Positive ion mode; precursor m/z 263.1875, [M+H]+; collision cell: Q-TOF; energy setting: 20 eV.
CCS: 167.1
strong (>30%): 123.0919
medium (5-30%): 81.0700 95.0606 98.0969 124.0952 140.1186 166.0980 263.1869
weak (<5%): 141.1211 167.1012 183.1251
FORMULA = C14H22N4O
SMILES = CC(Cc1cnn(C)c1)NC(=O)NC1CC2CC2C1
NAME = 3-{bicyclo[3.1.0]hexan-3-yl}-1-[1-(1-methyl-1H-pyrazol-4-yl)propan-2-yl]urea
